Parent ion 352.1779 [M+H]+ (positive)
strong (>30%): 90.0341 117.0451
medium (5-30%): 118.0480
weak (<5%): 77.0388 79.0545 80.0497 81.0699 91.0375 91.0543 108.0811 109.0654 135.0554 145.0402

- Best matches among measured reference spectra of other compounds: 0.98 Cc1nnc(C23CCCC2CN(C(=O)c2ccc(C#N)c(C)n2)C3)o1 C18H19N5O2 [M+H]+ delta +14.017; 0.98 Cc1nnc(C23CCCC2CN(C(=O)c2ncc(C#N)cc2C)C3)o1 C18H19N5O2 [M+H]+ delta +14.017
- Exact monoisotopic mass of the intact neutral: 351.1695
- Predicted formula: C19H21N5O2
- PRECURSOR_FORMULA: C19H22N5O2+
- Which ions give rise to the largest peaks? 117.0451 C7H5N2+; 90.0341 C6H4N+
- Suggested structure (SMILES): CCc1nnc(C23CCCC2CN(C(=O)c2ccc(C#N)c(C)n2)C3)o1
- Instrument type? Bruker timsTOF Pro 2
- Collision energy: 60 eV
- CCS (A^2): 183.8
